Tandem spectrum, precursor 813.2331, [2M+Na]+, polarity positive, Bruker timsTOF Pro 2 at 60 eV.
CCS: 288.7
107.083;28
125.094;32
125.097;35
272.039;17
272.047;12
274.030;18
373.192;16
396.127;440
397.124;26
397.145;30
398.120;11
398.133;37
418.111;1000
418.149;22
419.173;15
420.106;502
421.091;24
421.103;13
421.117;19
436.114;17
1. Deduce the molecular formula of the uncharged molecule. C19H20ClF2N3O2
2. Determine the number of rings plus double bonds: 10
3. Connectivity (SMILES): O1CCC2C1C(C)(C)C2N(C)c1cnn(-c2ccc(F)cc2F)c(=O)c1Cl
